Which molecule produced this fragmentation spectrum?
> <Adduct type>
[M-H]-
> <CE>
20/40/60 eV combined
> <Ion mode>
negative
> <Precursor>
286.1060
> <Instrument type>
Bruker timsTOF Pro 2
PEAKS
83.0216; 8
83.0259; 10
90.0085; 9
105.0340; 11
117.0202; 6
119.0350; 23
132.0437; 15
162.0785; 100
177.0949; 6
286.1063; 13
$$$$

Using [M-H]-, the arithmetic 286.1060 + 1.0073 gives 287.1133 Da for M.
Formula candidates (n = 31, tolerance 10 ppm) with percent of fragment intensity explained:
C12H13N7O2 +0.7 ppm, 93%
C9H14FN7O3 -3.3 ppm, 93%
C10H18N5O3P -5.0 ppm, 93%
C11H17N3O6 +5.4 ppm, 93%
C10H12F3N7 +9.2 ppm, 90%
Fragment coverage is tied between C12H13N7O2 and C11H17N3O6; the assignment is C12H13N7O2 (+0.7 ppm, RDBE 10).
With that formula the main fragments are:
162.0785 C7H8N5-, loss of C5H4N2O2
119.0350 C5H3N4-, loss of C7H9N3O2
117.0202 C5HN4-, loss of C7H11N3O2
83.0259 C3H3N2O-, loss of C9H9N5O
For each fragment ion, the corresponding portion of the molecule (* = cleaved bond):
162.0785 *n1cnc2c(N(C)C)ncnc21
119.0350 *c1ncnc2c1ncn2*
117.0202 *c1ncnc2c1ncn2*
83.0259 *Nc1ccon1
These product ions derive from CN(C)c1ncnc2c1ncn2CC(=O)Nc1ccon1, molecular formula C12H13N7O2.
